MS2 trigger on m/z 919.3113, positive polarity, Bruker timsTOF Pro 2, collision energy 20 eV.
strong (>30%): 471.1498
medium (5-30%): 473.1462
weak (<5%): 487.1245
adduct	[2M+Na]+
neutral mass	448.1603
formula	C21H28N4O3S2
